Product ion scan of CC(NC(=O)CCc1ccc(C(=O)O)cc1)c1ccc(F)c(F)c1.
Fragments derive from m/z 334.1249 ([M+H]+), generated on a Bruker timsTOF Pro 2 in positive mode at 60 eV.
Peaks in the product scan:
Product m/z:
74.0159 75.0238 77.0399 79.0547 91.0552 95.0293 101.0396 103.0555 105.0710 107.0500 115.0365 119.0307 121.0458 131.0495 135.0456 139.0363 141.0518
relative abundance:
3 9 6 4 30 4 100 18 11 24 13 4 32 13 13 12 55
